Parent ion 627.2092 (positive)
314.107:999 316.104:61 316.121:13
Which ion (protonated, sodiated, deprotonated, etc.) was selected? [2M+H]+. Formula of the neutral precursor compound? C15H15N5OS. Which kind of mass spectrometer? Bruker timsTOF Pro 2. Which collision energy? 20 eV. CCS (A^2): 233.2.
